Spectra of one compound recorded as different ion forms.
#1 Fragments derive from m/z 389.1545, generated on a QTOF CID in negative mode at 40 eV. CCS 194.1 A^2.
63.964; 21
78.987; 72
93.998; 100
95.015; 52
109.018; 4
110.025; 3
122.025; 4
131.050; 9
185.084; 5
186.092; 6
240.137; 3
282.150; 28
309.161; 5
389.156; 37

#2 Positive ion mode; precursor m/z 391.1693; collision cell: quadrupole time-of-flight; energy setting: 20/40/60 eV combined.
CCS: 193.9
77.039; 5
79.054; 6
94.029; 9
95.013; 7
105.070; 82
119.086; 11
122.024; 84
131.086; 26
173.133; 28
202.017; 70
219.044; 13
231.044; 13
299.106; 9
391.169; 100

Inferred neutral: 390.1618 from 389.1545 as [M-H]-, 390.1620 from 391.1693 as [M+H]+
Q: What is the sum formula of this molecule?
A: C20H26N2O4S
Q: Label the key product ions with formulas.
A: from the [M-H]- precursor, 282.150 C18H20NO2-, 95.015 C5H3O2-, 93.998 CH4NO2S-, 78.987 CH3O2S-, 63.964 O2S-
Q: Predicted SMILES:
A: Cc1ccc(C2C(C)CCCN2C(=O)c2ccc(CNS(C)(=O)=O)o2)cc1
